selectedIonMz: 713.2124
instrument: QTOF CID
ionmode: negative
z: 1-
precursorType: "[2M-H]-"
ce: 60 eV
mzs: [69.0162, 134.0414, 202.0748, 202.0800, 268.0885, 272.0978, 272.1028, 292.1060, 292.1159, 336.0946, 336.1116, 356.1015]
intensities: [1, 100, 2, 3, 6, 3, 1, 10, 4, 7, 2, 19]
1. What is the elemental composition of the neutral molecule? C16H15F4N3O2
2. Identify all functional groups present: carboxylic acid, tertiary amine, benzene ring, pyrrolidine, pyrazole, trifluoromethyl, aryl fluoride
3. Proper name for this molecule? (3S,4S)-1-{[1-(4-fluorophenyl)-1H-pyrazol-3-yl]methyl}-4-(trifluoromethyl)pyrrolidine-3-carboxylic acid
4. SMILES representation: O=C(O)C1CN(Cc2ccn(-c3ccc(F)cc3)n2)CC1C(F)(F)F
